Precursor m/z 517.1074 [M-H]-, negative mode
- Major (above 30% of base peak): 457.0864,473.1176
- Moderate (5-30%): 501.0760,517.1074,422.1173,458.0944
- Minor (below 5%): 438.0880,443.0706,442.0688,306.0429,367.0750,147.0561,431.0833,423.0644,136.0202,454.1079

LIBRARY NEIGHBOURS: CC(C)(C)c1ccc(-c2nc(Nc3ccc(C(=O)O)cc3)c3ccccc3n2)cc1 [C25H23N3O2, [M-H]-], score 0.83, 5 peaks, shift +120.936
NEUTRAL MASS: 518.1157
FORMULA: C27H20ClFN4O4
FRAGMENTS: 501.0760 C26H15ClFN4O4-, 473.1176 C26H19ClFN4O2-, 457.0864 C25H15ClFN4O2-, 306.0429 C17H9ClN3O-
RDBE: 19
CLASS: Organoheterocyclic compounds / Benzazepines
SMILES: COc1cc(Nc2ncc3c(n2)-c2ccc(Cl)cc2C(c2c(F)cccc2OC)=NC3)ccc1C(=O)O
NAME: Alisertib
INSTRUMENT: Orbitrap ID-X
COLLISION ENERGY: NCE 45
